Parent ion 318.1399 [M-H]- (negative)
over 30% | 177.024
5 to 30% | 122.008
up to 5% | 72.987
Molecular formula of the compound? C15H21N5OS
Enter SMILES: CCC(CC)(CC)NC(=O)Nc1nnc(-c2ccccn2)s1
Which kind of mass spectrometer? Bruker timsTOF Pro 2
Which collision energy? 40 eV
Collision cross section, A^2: 184.1
